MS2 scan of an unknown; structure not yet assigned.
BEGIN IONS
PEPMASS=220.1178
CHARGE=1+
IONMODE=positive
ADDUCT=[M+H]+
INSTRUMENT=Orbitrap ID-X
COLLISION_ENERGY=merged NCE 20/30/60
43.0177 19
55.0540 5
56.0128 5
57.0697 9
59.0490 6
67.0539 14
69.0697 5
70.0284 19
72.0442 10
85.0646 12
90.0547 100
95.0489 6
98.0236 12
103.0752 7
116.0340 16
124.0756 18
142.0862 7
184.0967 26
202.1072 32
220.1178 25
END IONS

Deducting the [M+H]+ adduct from the precursor gives 220.1178 - 1.0073 = 219.1105 Da.
3 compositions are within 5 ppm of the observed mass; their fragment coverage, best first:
C9H17NO5 -0.7 ppm, 81%
C10H21NS2 -4.6 ppm, 10%
C5H13F4N5 -0.8 ppm, 3%
m/z 90.0547 -> C3H8NO2+ (from C9H17NO5); no match within C10H21NS2.
Top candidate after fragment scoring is C9H17NO5 at -0.7 ppm with RDBE 2.
Consistent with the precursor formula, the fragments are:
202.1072 C9H16NO4+, loss of water (H2O)
184.0967 C9H14NO3+, loss of two waters (H4O2)
124.0756 C7H10NO+, loss of C2H8O4
116.0340 C4H6NO3+, loss of C5H12O2
98.0236 C4H4NO2+, loss of C5H14O3
90.0547 C3H8NO2+, loss of C6H10O3
70.0284 C3H4NO+, loss of C6H14O4
67.0539 C5H7+, loss of C4H11NO5
43.0177 C2H3O+, loss of C7H15NO4
Rough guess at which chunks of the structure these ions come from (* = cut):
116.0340 *C(=O)NCCC(=O)O
98.0236 *C(=O)CCNC(*)=O
90.0547 *NCCC(=O)O
Origin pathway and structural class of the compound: Amino acids and Peptides > Small peptides > Dipeptides
List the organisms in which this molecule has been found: Caenorhabditis elegans
Matched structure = pantothenic acid, C9H17NO5, CC(C)(CO)C(O)C(=O)NCCC(=O)O
